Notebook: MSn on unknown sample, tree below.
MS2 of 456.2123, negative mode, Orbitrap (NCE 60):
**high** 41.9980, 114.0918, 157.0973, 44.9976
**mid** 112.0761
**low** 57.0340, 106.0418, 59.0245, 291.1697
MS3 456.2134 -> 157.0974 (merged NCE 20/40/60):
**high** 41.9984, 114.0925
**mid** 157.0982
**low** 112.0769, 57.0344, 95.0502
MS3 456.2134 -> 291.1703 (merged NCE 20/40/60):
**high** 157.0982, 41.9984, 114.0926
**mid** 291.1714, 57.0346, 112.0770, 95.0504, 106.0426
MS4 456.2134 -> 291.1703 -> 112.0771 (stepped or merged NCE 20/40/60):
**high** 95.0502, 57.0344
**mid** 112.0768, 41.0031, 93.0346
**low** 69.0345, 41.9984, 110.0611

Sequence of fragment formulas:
C24H30N3O6- -(C17H17NO4)-> C7H13N2O2-
C24H30N3O6- -(C8H7NO3)-> C16H23N2O3- -(C10H13NO2)-> C6H10NO-
Give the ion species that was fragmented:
[M+HCOO]-
Formula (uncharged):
C23H29N3O4
In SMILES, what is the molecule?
c1ccccc1NC(=O)OC1CCCC(NC(=O)NCCc2ccc(OC)cc2)C1
